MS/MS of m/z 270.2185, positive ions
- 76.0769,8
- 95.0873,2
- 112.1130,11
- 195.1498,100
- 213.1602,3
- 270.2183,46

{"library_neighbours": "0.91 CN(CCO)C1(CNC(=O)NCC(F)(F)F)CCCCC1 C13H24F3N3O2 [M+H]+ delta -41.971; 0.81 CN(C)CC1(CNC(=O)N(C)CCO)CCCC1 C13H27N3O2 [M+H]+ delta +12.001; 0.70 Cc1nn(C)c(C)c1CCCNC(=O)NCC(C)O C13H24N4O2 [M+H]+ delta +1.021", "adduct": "[M+H]+", "formula": "C14H27N3O2", "smiles": "CN(CCO)C1(CNC(=O)NC2CC2)CCCCC1", "instrument": "Bruker timsTOF Pro 2", "collision_energy": "20 eV", "ccs": "162.9"}
